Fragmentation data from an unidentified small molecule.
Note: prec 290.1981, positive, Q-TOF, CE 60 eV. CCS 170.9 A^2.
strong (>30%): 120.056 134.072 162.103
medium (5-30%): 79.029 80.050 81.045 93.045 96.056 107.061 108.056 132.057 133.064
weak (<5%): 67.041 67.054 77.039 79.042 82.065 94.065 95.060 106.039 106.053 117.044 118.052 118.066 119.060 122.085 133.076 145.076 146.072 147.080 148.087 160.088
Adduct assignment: [M+H]+
Molecule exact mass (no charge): 289.1903
Can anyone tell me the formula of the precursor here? C15H24N5O+
Interpreted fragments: 162.103 C9H12N3+, 134.072 C7H8N3+, 120.056 C6H6N3+, 108.056 C5H6N3+, 96.056 C4H6N3+
Write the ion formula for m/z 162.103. C9H12N3+
Lost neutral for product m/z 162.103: C6H12N2O
Molecular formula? C15H23N5O
Number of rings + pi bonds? 7
Substructure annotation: amide; secondary amine; aniline nitrogen; pyrrolidine
Common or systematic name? N-(cyclopropylmethyl)-2-({[1-(pyridazin-3-yl)pyrrolidin-2-yl]methyl}amino)acetamide
SMILES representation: O=C(CNCC1CCCN1c1cccnn1)NCC1CC1
